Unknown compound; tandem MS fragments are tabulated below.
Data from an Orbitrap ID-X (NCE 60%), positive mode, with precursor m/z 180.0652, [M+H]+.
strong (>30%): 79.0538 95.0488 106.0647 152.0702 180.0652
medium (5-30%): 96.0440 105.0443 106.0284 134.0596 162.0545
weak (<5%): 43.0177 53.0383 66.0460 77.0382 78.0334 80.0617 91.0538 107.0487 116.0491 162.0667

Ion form [M+H]+; neutral M computed as 180.0652 - 1.0073 = 179.0579.
Filtering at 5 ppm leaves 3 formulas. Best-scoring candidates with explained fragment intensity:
C7H11F2NS -0.6 ppm, 42%
C9H9NO3 -1.8 ppm, 97%
C4H10ClN5O +3.0 ppm, 2%
Second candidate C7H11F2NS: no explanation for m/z 152.0702. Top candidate C9H9NO3: C8H10NO2+.
Given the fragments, C9H9NO3 is the most plausible formula (-1.8 ppm; RDBE 6).
Working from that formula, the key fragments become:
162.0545 C9H8NO2+, loss of water (H2O)
152.0702 C8H10NO2+, loss of carbon monoxide (CO)
106.0647 C7H8N+, loss of C2H2O3
106.0284 C6H4NO+, loss of C3H6O2
96.0440 C5H6NO+, loss of C4H4O2
Annotation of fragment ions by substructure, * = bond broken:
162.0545 *C(=O)c1cc2c([nH]c1=O)CCC2
Which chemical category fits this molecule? Organoheterocyclic compounds / Pyridines and derivatives
Matched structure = 2-hydroxy-6,7-dihydro-5H-cyclopenta[b]pyridine-3-carboxylic acid, C9H9NO3, c1c2c([nH]c(=O)c1C(=O)O)CCC2
